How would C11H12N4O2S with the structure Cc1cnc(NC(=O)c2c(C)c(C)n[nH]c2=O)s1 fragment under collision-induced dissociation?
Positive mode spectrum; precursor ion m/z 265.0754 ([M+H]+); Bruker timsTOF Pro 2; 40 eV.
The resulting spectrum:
strong (>30%): 95.049 115.033 [C4H7N2S+] 151.051 [C7H7N2O2+]
medium (5-30%): 73.011 77.039 88.022 123.056 [C6H7N2O+]
